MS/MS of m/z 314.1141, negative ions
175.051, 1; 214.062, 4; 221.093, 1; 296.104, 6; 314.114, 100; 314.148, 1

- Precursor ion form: [M-H]-
- Formulas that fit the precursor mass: C14H19F2N3OS (-1.0 ppm), C10H18N7O3P (+1.6 ppm), C16H17N3O4 (-1.7 ppm), C16H23ClFNS (-3.2 ppm), C9H14FN9O3 (+3.2 ppm); 21 CHNOPSFCl formulas within 5 ppm
- Which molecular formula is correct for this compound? C16H17N3O4
- Which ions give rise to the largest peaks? 296.104 C16H14N3O3-; 214.062 C11H8N3O2-
- Which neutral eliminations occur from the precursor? H2O (water) to 296.104
- Identify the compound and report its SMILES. Cc1nc(-c2ccco2)[nH]c(=O)c1C(=O)N1CCC2CC2(O)C1
- Instrument: Orbitrap ID-X
- Which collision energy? NCE 20
